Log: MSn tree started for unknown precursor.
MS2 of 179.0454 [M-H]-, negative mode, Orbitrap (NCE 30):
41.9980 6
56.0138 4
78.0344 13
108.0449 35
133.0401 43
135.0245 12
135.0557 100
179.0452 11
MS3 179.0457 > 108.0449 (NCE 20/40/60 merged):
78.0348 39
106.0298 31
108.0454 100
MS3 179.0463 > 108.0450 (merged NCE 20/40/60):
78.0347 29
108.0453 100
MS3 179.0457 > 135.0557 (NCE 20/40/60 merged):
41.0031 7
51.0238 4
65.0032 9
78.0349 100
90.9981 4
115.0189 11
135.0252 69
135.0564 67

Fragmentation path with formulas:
C8H7N2O3- -(C2HNO2)-> C6H6NO-
C8H7N2O3- -(C2HNO2)-> C6H6NO-
C8H7N2O3- -(CO2)-> C7H7N2O-
Neutral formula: C8H8N2O3
Elucidated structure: O=C(O)CNC(=O)c1cccnc1
Name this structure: Nicotinuric acid
